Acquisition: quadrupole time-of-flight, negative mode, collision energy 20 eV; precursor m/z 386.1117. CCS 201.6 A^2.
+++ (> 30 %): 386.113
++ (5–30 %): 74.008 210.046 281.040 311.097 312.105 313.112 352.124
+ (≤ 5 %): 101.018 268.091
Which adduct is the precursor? [M-H]-
Which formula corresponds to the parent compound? C18H21N5OS2
Molecular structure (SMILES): Cc1cccc(Cc2sc(NC(=O)N(C)Cc3nnc(C)s3)nc2C)c1
